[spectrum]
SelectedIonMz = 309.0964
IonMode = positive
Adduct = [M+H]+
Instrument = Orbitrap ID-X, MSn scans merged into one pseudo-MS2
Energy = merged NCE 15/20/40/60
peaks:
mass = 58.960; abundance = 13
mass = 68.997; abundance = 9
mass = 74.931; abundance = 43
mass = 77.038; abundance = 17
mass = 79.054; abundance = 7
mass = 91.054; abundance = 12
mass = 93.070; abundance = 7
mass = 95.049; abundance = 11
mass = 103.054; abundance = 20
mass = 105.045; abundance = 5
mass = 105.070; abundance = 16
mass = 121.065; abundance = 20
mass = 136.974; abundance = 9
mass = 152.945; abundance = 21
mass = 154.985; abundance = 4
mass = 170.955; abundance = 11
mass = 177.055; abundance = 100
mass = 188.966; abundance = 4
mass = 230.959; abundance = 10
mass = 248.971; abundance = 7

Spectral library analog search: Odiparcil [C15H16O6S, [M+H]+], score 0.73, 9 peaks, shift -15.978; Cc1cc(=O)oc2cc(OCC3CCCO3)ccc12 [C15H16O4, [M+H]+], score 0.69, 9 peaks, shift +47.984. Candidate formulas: C15H16O7 (-1.6 ppm), C11H21ClN4S2 (-1.6 ppm), C14H11F3N4O (+2.0 ppm); 26 CHNOPSFCl formulas within 5 ppm. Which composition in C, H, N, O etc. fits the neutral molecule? C15H16O7. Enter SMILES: Cc1cc(=O)oc2cc(OC3OCC(O)C(O)C3O)ccc12.
